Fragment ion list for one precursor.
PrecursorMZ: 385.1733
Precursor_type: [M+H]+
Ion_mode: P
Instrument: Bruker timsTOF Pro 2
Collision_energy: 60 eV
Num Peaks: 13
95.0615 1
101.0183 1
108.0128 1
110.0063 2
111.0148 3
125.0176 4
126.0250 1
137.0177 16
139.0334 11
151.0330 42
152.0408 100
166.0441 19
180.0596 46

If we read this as [M+H]+, the neutral should be 385.1733 - 1.0073 = 384.1660 Da.
Of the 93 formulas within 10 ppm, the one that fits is C17H28N4O2S2 (+1.7 ppm, RDBE 6).
Main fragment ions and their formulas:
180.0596 C8H10N3S+, loss of C9H19NO2S
166.0441 C7H8N3S+, loss of C10H21NO2S
152.0408 C7H8N2S+, loss of C10H21N2O2S
151.0330 C7H7N2S+, loss of C10H22N2O2S
139.0334 C6H7N2S+, loss of C11H22N2O2S
137.0177 C6H5N2S+, loss of C11H24N2O2S
125.0176 C5H5N2S+, loss of C12H24N2O2S
Each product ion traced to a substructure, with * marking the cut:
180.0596 *N(C)Cc1c(C)nc2sccn12
152.0408 *Cc1c(C)nc2sccn12
151.0330 *Cc1c(C)nc2sccn12
139.0334 *c1c(C)nc2sccn12
The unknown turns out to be 4-tert-butyl-N-methyl-N-({6-methylimidazo[2,1-b][1,3]thiazol-5-yl}methyl)piperidine-1-sulfonamide; its formula is C17H28N4O2S2 and its SMILES is Cc1nc2sccn2c1CN(C)S(=O)(=O)N1CCC(C(C)(C)C)CC1.
